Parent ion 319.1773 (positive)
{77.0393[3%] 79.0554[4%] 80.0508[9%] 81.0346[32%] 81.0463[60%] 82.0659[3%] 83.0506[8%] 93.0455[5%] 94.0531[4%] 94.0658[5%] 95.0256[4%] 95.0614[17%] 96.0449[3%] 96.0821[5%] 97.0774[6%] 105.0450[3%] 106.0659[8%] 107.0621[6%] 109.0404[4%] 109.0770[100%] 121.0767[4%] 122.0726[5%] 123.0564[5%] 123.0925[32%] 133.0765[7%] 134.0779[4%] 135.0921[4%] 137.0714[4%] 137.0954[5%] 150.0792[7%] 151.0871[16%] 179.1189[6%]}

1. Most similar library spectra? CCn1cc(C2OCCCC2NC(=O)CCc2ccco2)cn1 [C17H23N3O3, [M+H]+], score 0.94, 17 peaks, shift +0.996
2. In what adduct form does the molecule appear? [M+H]+
3. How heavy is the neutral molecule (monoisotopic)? 318.1692
4. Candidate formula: C16H22N4O3
5. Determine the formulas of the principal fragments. 123.0925 C7H11N2+; 109.0770 C6H9N2+; 95.0614 C5H7N2+; 81.0463 C4H5N2+; 81.0346 C5H5O+
6. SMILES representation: CCn1cc(C2OCCCC2NC(=O)NCc2ccco2)cn1
7. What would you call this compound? 1-[(2R,3S)-2-(1-ethyl-1H-pyrazol-4-yl)oxan-3-yl]-3-[(furan-2-yl)methyl]urea
8. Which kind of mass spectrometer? Bruker timsTOF Pro 2
9. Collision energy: 60 eV
10. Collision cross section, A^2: 168.4
